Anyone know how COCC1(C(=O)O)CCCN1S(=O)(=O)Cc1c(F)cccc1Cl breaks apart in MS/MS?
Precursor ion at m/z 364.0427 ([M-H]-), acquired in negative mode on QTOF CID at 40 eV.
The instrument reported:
Major: m/z 143.007 [C7H5ClF-] 158.082 [C7H12NO3-] 185.954 [C7H3ClO2S-]
Moderate: m/z 188.957 82.066 [C5H8N-]
Minor: m/z 121.983
Collision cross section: 175.8
